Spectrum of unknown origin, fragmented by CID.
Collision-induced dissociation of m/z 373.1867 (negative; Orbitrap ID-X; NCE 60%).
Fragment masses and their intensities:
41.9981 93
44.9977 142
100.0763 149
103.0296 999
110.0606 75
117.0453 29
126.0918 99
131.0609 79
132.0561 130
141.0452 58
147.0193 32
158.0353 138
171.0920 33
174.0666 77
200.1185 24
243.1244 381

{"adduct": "[M+HCOO]-", "formula": "C18H24N4O2", "smiles": "CCC(C)C(=O)N1CCCC(C(=O)NCc2ccnc(C#N)c2)C1"}
